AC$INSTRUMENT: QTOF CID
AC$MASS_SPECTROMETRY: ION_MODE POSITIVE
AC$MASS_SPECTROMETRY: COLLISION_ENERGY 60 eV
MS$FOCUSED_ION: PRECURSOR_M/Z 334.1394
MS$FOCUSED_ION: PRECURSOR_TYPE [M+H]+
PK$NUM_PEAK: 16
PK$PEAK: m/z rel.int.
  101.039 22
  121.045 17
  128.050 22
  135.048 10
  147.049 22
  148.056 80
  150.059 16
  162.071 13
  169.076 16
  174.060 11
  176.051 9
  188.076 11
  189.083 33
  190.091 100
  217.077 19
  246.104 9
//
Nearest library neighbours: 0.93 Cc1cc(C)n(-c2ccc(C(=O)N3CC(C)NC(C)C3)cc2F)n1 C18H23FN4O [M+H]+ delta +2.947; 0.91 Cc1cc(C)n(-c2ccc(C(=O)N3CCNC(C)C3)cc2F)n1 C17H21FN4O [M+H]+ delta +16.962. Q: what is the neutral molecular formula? C17H20FN3OS. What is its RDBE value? 9. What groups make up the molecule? amide, thioether, benzene ring, pyrazole, aryl fluoride. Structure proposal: Cc1cc(C)n(-c2ccc(C(=O)N3CCCSCC3)cc2F)n1.
